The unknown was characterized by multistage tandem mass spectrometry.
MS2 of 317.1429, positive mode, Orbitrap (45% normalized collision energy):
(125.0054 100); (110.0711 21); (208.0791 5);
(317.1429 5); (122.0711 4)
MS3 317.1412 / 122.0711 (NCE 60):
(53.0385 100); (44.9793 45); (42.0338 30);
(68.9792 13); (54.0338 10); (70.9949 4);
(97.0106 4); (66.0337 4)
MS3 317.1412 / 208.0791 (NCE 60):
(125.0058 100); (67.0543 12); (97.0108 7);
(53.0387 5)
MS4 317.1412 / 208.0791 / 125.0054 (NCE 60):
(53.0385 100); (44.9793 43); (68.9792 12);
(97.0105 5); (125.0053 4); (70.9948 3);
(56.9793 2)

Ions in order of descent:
C16H21N4OS+, minus C10H13NOS gives C6H8N3+
C16H21N4OS+, minus C5H7N3 gives C11H14NOS+, minus C5H9N gives C6H5OS+
ADDUCT: [M+H]+
FORMULA: C16H20N4OS
SMILES: Cc1csc(C(=O)N2CCC(Nc3cc(C)ncn3)CC2)c1
NAME: 6-methyl-N-[1-(4-methylthiophene-2-carbonyl)piperidin-4-yl]pyrimidin-4-amine
